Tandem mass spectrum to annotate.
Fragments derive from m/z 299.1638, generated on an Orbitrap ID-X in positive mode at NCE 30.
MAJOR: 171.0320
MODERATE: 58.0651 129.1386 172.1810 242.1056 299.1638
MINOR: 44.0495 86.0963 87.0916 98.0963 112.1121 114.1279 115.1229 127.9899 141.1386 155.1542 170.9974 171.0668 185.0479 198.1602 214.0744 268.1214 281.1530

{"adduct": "[M+H]+", "fragments": "242.1056 C11H17ClN3O+; 214.0744 C9H13ClN3O+; 172.1810 C9H22N3+; 171.0320 C7H8ClN2O+; 129.1386 C7H17N2+; 58.0651 C3H8N+", "formula": "C14H23ClN4O", "rdbe": "5", "smiles": "CN1CCN(CCNC(=O)c2cc(Cl)c[nH]2)CC1(C)C", "name": "4-chloro-N-[2-(3,3,4-trimethylpiperazin-1-yl)ethyl]-1H-pyrrole-2-carboxamide"}
